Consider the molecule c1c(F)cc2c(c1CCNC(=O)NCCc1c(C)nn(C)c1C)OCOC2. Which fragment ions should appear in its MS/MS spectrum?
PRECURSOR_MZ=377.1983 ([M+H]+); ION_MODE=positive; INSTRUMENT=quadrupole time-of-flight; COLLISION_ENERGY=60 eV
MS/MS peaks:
77.0395 5
80.0502 3
81.0579 4
96.0813 2
103.0547 13 C8H7+
109.0768 3
122.0842 5 C7H10N2+
123.0620 36 C8H8F+
137.1079 100 C8H13N2+
151.0559 37 C9H8FO+
180.1137 7 C9H14N3O+
